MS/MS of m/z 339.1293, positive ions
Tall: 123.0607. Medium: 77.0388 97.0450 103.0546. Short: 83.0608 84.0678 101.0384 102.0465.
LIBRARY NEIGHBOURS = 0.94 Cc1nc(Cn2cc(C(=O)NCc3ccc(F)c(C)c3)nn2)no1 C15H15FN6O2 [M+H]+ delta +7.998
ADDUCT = [M+H]+
NEUTRAL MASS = 338.1213
FORMULA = C15H19FN4O2S
DIAGNOSTIC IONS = 77.0388 = phenyl
SMILES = c1(F)ccc(CN2CCN(S(=O)(=O)c3cc[nH]n3)CC2)cc1C
NAME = 1-[(4-fluoro-3-methylphenyl)methyl]-4-(1H-pyrazole-3-sulfonyl)piperazine
INSTRUMENT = Bruker timsTOF Pro 2
COLLISION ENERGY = 60 eV
CCS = 176.1
